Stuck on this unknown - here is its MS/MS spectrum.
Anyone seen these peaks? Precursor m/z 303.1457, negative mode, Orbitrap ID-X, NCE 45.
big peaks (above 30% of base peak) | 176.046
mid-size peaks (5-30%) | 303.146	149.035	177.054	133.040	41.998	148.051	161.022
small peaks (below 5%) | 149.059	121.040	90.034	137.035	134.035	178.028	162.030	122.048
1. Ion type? [M-H]-
2. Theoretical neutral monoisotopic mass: 304.1535
3. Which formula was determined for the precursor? C15H19N4O3-
4. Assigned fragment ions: 177.054 C8H7N3O2-, 176.046 C8H6N3O2-, 149.035 C7H5N2O2-
5. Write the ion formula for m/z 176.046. C8H6N3O2-
6. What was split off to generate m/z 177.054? C7H12NO
7. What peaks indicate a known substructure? 41.998 = cyanate
8. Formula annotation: C15H20N4O3
9. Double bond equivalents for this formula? 8
10. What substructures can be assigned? amide; piperidine; pyrimidine
11. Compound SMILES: CC1CCN(C(=O)C(=O)N2CCc3c(nc[nH]c3=O)C2)CC1
